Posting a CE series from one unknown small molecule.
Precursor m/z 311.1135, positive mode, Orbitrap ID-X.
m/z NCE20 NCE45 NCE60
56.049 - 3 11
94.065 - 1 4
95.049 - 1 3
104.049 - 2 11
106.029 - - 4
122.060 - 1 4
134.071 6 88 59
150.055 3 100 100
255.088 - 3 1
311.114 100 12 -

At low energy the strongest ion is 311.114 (C16H15N4O3+), but at high energy 150.055 (C8H8NO2+) outgrows it.
- State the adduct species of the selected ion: [M+H]+
- What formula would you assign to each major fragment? 150.055 C8H8NO2+; 134.071 C7H8N3+; 104.049 C7H6N+
- Molecular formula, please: C16H14N4O3
- What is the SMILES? Cc1cn2nc(C(=O)Nc3ccc4c(c3)OCCO4)ccc2n1
